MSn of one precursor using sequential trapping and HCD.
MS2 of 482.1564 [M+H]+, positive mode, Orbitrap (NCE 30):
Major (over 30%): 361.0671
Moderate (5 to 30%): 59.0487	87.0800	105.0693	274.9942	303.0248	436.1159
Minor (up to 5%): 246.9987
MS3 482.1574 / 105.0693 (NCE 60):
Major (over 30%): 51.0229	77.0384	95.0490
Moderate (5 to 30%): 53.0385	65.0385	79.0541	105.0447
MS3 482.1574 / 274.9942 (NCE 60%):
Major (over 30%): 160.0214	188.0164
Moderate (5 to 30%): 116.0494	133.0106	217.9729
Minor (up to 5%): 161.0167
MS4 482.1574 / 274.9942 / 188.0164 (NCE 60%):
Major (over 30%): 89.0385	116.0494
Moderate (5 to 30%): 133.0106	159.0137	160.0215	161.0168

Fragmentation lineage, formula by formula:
C25H28N3O3S2+, minus C17H19N3O3S2 gives C8H9+
C25H28N3O3S2+, minus C13H21NO gives C12H7N2O2S2+
Suggest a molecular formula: C25H27N3O3S2
Give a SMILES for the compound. C(Sc1nc2c(sc3ccccc32)c(=O)n1CCCOCC)C(=O)NCc1ccc(C)cc1
